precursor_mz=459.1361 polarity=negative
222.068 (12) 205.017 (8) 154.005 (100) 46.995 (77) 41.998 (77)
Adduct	[M+HCOO]-
Candidate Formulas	C19H27ClN2O4S (-0.3 ppm), C14H24F2N4O6S (-1.4 ppm), C18H25ClFN4O2P (-2.1 ppm), C18H32Cl2O4S (-4.7 ppm); 94 CHNOPSFCl formulas within 5 ppm
Formula	C19H27ClN2O4S
Groups	ester, amide, methoxy, thioether, benzene ring, aryl chloride
Smiles	COC(=O)C(CCSC)NC(=O)C(CC(C)C)NC(=O)c1ccc(Cl)cc1
Instrument	Orbitrap ID-X
Collision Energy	NCE 60
